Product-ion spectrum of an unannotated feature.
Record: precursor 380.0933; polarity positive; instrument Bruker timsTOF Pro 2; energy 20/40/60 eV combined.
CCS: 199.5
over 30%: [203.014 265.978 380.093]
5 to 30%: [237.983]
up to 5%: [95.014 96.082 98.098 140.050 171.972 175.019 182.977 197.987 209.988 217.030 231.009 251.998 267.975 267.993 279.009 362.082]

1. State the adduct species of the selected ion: [M+H]+
2. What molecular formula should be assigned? C18H19Cl2N3O2
3. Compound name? 6-(2,3-dichlorophenoxy)-N-[(1-methylpyrrolidin-3-yl)methyl]pyridine-3-carboxamide
4. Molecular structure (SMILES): CN1CCC(CNC(=O)c2ccc(Oc3cccc(Cl)c3Cl)nc2)C1
